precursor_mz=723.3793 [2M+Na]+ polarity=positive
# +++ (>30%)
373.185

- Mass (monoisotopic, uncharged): 350.1954
- What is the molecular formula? C17H26N4O4
- Instrument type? Bruker timsTOF Pro 2
- CE: 40 eV
- CCS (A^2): 260.6
